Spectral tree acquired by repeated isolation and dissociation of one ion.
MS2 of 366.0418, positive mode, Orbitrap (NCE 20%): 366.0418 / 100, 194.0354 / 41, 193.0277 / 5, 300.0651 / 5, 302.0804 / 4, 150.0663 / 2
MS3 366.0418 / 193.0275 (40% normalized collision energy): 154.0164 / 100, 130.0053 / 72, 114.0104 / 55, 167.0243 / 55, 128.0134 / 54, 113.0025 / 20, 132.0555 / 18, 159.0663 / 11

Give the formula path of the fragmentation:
C14H13ClN5O3S+, minus C6H7NO3S gives C8H6ClN4+
Question: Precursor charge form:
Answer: [M+H]+
Question: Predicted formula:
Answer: C14H12ClN5O3S
Question: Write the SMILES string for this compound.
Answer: COc1cncc(S(=O)(=O)Nc2ccn(-c3ncccc3Cl)n2)c1
